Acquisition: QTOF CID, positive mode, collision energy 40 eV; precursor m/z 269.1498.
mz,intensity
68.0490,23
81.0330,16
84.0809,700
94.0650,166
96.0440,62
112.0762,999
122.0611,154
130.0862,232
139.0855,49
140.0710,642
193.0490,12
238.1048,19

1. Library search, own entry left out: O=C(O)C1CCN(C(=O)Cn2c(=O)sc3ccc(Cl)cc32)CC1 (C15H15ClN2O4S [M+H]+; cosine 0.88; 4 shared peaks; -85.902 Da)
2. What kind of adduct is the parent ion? [M+H]+
3. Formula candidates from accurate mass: C13H20N2O4 (+0.8 ppm), C13H26ClFS (-0.9 ppm), C11H25O5P (-5.4 ppm); 17 CHNOPSFCl formulas within 10 ppm
4. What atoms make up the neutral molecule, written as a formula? C13H20N2O4
5. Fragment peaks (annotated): 140.0710 C7H10NO2+; 112.0762 C6H10NO+; 84.0809 C5H10N+
6. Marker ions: 84.0809 = tetrahydropyridinium (piperidine type)
7. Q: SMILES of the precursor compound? CN1CCC(C(=O)N2CCCC(C(=O)O)C2)CC1=O
